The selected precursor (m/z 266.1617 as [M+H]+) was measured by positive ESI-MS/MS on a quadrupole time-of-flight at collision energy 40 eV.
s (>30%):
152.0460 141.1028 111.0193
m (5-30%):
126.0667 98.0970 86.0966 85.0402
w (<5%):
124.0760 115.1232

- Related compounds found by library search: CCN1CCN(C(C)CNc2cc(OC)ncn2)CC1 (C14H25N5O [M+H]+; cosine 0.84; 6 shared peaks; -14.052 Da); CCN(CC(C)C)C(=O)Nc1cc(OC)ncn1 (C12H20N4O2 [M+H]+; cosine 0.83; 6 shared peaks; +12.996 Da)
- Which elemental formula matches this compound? C12H19N5O2
- Putative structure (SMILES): COc1cc(NC(=O)NC2CCNC2(C)C)ncn1
- So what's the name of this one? 3-(2,2-dimethylpyrrolidin-3-yl)-1-(6-methoxypyrimidin-4-yl)urea
